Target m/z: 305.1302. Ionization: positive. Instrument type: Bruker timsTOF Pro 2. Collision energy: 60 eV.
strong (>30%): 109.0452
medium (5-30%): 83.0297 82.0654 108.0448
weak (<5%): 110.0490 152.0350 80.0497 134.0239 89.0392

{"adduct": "[M+H]+", "candidate_formulas": "C16H17FN2O3 (+2.0 ppm), C8H21FN4O5S (+4.1 ppm), C11H23F2O5P (-7.2 ppm), C16H20ClF3 (+7.8 ppm); 44 CHNOPSFCl formulas within 10 ppm", "formula": "C16H17FN2O3", "fragments": "152.0350 C7H6NO3+, 109.0452 C7H6F+, 108.0448 C6H6NO+, 82.0654 C5H8N+, 80.0497 C5H6N+", "smiles": "Cn1cc(C(N)=O)cc1C(=O)OCCCc1ccc(F)cc1"}
